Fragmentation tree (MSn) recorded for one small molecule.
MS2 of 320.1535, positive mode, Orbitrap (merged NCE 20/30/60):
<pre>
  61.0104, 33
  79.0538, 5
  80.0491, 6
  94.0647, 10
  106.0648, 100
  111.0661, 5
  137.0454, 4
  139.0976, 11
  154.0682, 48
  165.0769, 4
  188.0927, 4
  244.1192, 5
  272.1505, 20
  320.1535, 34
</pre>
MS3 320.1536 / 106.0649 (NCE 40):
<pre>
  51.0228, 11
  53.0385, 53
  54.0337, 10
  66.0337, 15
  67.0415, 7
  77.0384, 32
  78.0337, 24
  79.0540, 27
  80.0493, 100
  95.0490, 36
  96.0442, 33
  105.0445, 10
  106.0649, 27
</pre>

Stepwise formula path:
C15H22N5OS+, minus C8H14N4OS gives C7H8N+
ADDUCT: [M+H]+
FORMULA: C15H21N5OS
SMILES: CSCCC(C(=O)Nc1n[nH]c(C2CCC2)n1)n1cccc1
